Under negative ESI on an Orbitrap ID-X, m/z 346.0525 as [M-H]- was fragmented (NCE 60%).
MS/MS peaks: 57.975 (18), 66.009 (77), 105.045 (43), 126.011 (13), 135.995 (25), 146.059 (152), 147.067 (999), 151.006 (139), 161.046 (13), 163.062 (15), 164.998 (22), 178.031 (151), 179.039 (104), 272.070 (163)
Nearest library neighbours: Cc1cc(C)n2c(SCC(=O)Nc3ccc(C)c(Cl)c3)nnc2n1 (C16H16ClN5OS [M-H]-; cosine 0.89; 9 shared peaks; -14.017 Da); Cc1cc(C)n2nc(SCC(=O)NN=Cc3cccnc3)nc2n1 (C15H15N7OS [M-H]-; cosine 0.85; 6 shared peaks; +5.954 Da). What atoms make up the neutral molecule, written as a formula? C15H14ClN5OS. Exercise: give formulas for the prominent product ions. 147.067 C7H7N4-; 146.059 C7H6N4-. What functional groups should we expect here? amide; thioether; benzene ring; pyrimidine; aryl chloride. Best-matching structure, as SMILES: Cc1cc(C)n2nc(SCC(=O)Nc3ccc(Cl)cc3)nc2n1.
